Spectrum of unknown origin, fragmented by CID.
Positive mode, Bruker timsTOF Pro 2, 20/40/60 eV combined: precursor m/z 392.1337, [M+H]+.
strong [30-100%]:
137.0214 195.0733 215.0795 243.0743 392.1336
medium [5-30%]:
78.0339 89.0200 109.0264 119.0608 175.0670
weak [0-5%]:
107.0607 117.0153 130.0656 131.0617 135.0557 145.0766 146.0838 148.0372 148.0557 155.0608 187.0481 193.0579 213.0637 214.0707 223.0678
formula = C18H16F3N5O2
smiles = c1cnc(OC)c(-c2noc(C3(C(F)(F)F)CCN(c4ccccn4)C3)n2)c1
